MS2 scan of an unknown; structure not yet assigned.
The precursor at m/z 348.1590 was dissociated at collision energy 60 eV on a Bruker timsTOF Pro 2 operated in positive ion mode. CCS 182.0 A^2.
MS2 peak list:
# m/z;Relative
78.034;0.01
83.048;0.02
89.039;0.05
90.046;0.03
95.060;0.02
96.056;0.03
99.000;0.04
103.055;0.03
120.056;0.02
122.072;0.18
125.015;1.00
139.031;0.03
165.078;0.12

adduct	[M+H]+
formula	C17H22ClN5O
groups	urea; benzene ring; aryl chloride
smiles	CC(C)C(NC(=O)NC1CCc2ncnn2C1)c1ccccc1Cl
